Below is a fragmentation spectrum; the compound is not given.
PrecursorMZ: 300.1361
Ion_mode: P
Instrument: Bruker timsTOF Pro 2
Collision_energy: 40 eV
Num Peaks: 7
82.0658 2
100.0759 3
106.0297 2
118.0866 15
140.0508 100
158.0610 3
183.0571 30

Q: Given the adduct [M+H]+, what is the neutral mass? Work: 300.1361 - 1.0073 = 299.1288 Da.
30 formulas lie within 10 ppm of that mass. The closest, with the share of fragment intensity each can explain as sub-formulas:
C13H18FN3O4 +2.3 ppm, 100%
C9H23ClN5O2P +3.5 ppm, 79%
C11H15F2N7O -6.0 ppm, 81%
C16H17N3O3 +6.1 ppm, 100%
C8H21N5O5S +8.3 ppm, 79%
Coverage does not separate C13H18FN3O4 from C16H17N3O3; the formula is C13H18FN3O4 (+2.3 ppm, RDBE 6).
Annotated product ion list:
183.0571 C8H8FN2O2+, loss of C5H11NO2
140.0508 C7H7FNO+, loss of C6H12N2O3
118.0866 C5H12NO2+, loss of C8H7FN2O2
100.0759 C5H10NO+, loss of C8H9FN2O3
Matched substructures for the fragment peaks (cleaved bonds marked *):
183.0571 *C(=O)NCc1nccc(OC)c1F
140.0508 *Cc1nccc(OC)c1F
118.0866 *N1CC(O)CC1CO
All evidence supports C13H18FN3O4 with the connectivity COc1ccnc(CNC(=O)N2CC(O)CC2CO)c1F.
